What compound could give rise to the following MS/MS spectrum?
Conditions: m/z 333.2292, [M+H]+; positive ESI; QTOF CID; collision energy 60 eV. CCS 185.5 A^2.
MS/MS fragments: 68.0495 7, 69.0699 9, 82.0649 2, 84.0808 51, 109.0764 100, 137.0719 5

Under [M+H]+, neutral M equals 333.2292 - 1.0073 = 332.2219 Da.
Taking C18H28N4O2 from the 14 candidates at 10 ppm (+2.1 ppm error, RDBE 7).
Top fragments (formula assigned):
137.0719 C7H9N2O+, loss of C11H20N2O
109.0764 C6H9N2+, loss of C12H20N2O2
84.0808 C5H10N+, loss of C13H19N3O2; tetrahydropyridinium (piperidine type)
69.0699 C5H9+, loss of C13H20N4O2
68.0495 C4H6N+, loss of C14H23N3O2
Here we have N-[(3R)-1-[2-(3,5-dimethyl-1H-pyrazol-4-yl)acetyl]piperidin-3-yl]cyclopentanecarboxamide, C18H28N4O2, whose SMILES is c1(CC(=O)N2CCCC(NC(=O)C3CCCC3)C2)c(C)n[nH]c1C.
